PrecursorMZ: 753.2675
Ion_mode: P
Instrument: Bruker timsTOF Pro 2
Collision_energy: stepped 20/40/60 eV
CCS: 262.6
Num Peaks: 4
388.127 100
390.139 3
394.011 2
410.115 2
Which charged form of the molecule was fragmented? [2M+Na]+
Calculate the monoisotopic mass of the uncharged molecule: 365.1376
Which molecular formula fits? C20H19N3O4
Degree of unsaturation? 13
